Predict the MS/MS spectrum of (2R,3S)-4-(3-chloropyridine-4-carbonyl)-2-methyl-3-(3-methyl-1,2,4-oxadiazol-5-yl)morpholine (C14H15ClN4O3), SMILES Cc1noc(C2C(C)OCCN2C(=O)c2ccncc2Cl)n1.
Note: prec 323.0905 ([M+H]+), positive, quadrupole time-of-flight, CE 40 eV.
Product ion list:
83.0254;6 98.0612;3 111.9956;21 113.0033;15 114.0114;18 139.0065;4 139.9904;100 155.0015;13 181.0531;6 182.9965;3 203.0830;4 239.0597;4
Collision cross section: 171.7
